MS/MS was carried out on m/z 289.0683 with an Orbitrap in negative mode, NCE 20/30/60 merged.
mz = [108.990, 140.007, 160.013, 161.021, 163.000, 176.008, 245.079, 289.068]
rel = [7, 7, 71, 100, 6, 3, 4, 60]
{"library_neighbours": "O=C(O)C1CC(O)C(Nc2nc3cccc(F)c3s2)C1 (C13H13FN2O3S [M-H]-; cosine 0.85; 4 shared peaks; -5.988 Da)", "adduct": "[M-H]-", "formula": "C13H13F3O4", "precursor_ion": "C13H12F3O4-", "fragments": "245.079 C12H12F3O2-; 163.000 C9HF2O-", "smiles": "O=C(O)c1ccc(OC2CCOCC2)c(C(F)(F)F)c1"}
